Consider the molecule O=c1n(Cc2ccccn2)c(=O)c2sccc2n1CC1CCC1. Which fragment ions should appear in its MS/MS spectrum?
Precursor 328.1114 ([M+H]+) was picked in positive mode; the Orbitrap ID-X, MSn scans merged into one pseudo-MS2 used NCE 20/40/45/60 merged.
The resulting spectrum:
44.9793,4 52.0181,8 65.0385,18 80.0130,11 92.0494,10 95.9901,8 107.0603,3 110.0599,35 123.9850,2 126.0007,3 135.0552,3 151.9800,42 242.0383,17 260.0488,46 300.0802,11 328.1113,100
